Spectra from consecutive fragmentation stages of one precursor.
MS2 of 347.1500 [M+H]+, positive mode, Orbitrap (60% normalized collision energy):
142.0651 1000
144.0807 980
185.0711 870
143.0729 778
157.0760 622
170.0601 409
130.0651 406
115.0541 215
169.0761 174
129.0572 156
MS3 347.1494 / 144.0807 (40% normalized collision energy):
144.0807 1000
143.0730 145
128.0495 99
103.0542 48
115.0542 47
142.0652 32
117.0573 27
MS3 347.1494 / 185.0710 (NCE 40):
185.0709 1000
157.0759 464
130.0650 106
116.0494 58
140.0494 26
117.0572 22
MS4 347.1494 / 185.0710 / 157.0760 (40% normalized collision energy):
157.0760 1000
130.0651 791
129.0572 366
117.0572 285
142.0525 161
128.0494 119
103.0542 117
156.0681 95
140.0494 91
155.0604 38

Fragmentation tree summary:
C20H19N4O2+, minus C10H9N3O2 gives C10H10N+
C20H19N4O2+, minus C9H10N2O gives C11H9N2O+, minus CO gives C10H9N2+
MolecularFormula:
C20H18N4O2
Please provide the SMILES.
CC(=O)Nc1ccc(C=NNC(=O)c2cc3ccccc3nc2C)cc1
